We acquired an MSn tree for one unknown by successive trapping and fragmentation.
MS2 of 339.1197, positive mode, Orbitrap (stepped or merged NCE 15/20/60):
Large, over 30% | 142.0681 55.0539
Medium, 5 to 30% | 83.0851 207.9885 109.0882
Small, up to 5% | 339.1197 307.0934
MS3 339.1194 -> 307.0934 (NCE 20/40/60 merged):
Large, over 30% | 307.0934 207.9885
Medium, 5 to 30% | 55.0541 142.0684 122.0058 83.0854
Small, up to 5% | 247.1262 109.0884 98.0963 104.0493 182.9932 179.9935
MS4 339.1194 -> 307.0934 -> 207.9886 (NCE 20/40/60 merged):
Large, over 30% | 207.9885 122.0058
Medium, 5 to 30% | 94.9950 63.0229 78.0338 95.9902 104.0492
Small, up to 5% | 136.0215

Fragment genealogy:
C16H23N2O2S2+ -(CH4O)-> C15H19N2OS2+ -(C6H13N)-> C9H6NOS2+
Question: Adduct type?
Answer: [M+H]+
Question: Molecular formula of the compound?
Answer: C16H22N2O2S2
Question: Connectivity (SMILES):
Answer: COC(=O)c1c(NC(=S)N2CCCC(C)C2)sc2c1CCC2
